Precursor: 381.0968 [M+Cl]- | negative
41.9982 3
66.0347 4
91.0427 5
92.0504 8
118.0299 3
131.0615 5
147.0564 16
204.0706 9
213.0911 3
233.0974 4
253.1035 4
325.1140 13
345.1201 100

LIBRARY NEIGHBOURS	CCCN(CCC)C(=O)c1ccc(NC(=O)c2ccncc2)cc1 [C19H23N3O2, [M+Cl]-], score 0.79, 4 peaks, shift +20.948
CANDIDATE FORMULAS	C14H20F2N4O2S (-0.3 ppm), C19H23ClN2S (+1.0 ppm), C17H25ClFO2P (+2.7 ppm), C11H18F4N4O4 (+2.8 ppm); 36 CHNOPSFCl formulas within 5 ppm
FORMULA	C14H20F2N4O2S
PRECURSOR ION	C14H20ClF2N4O2S-
DIAGNOSTIC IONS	41.9982 = cyanate
GROUPS	urea; benzene ring; pyrrolidine
SMILES	CN=S(=O)(c1ccc(NC(=O)N2CCC(F)(F)C2)cc1)N(C)C
INSTRUMENT	Orbitrap ID-X, MSn scans merged into one pseudo-MS2
COLLISION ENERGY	NCE 15/20/40/60 merged
